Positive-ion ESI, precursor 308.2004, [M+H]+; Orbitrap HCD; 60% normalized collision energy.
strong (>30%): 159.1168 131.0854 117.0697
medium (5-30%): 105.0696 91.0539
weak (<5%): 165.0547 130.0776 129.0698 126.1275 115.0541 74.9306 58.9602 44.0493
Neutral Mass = 307.1936
Precursor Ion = C21H26NO+
Diagnostic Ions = 91.0539 = benzyl/tropylium
Formula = C21H25NO
Rdbe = 10
Name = 3-phenyl-N-[1-(5,6,7,8-tetrahydronaphthalen-2-yl)ethyl]propanamide
Smiles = C(C)(NC(=O)CCc1ccccc1)c1ccc2c(c1)CCCC2
